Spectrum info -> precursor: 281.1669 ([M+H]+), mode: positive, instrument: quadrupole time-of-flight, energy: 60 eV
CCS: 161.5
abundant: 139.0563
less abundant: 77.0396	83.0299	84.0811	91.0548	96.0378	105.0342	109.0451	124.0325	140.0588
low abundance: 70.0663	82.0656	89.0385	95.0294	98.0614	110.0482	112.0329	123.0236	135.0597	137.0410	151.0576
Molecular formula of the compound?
C15H21FN2O2
What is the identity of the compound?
1-[3-(3-fluoro-4-methoxyphenyl)propyl]pyrrolidine-3-carboxamide
What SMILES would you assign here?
COc1ccc(CCCN2CCC(C(N)=O)C2)cc1F
